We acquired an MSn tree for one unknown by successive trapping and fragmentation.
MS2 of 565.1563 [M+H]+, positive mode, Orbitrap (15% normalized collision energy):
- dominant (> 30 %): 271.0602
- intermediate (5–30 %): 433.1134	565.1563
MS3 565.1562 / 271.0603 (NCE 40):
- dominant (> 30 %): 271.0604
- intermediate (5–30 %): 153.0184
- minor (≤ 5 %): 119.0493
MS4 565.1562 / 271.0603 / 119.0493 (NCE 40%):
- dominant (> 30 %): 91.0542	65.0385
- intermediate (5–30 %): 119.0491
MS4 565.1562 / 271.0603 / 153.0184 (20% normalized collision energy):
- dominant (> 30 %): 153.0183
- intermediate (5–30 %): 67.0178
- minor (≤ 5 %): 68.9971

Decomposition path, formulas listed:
C26H29O14+, minus C11H18O9 gives C15H11O5+, minus C7H4O4 gives C8H7O+
C26H29O14+, minus C11H18O9 gives C15H11O5+, minus C8H6O gives C7H5O4+
formula: C26H28O14
smiles: O=c1cc(-c2ccc(O)cc2)oc2cc(OC3OC(CO)C(O)C(O)C3OC3OCC(O)(CO)C3O)cc(O)c12
name: apiin
